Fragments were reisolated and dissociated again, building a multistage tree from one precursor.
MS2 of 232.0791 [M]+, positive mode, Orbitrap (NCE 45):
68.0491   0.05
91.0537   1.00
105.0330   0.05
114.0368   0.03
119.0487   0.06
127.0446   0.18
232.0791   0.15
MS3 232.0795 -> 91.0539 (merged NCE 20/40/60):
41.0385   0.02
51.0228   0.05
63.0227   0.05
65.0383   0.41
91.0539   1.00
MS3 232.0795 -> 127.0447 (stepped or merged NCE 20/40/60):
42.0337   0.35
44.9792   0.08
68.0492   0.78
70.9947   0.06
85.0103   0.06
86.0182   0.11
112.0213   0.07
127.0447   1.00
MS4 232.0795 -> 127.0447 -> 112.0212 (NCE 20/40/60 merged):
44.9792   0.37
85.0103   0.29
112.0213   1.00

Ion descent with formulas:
C13H14NOS+ -(C6H7NOS)-> C7H7+
C13H14NOS+ -(C7H5O)-> C6H9NS+ -(CH3)-> C5H6NS+
Anyone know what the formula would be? C13H14NOS+. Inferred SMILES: Cc1sc[n+](CC(=O)c2ccccc2)c1C. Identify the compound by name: Alagebrium.
